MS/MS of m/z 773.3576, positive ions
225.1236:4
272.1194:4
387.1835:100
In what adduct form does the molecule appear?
[2M+H]+
Neutral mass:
386.1754
State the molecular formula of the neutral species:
C20H23FN4O3
Identify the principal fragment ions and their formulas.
272.1194 C15H15FN3O+, 225.1236 C11H17N2O3+
Structure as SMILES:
CN1C(=O)CC(CNC(=O)C2CCCO2)C1c1cnn(-c2ccc(F)cc2)c1
Instrument:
Bruker timsTOF Pro 2
Which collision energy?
20 eV
Collision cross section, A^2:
290.1
